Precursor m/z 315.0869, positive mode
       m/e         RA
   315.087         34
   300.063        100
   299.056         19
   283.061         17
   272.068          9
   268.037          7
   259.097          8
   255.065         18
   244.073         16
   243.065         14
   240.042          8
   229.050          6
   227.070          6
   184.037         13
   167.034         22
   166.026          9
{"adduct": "[M+H]+", "neutral_mass": "314.0790", "formula": "C17H14O6", "fragments": "300.063 C16H12O6+; 299.056 C16H11O6+; 283.061 C16H11O5+; 255.065 C15H11O4+; 243.065 C14H11O4+", "rdbe": "11", "class": "Phenylpropanoids and polyketides > Isoflavonoids > O-methylated isoflavonoids", "np_class": "Shikimates and Phenylpropanoids / Isoflavonoids", "smiles": "COc1ccc(-c2coc3cc(O)c(OC)cc3c2=O)cc1O", "name": "Odoratin", "reported_from": "Dipteryx odorata, Astragalus mongholicus, Astragalus membranaceus and 3 more", "instrument": "Orbitrap ID-X", "collision_energy": "NCE 45%"}
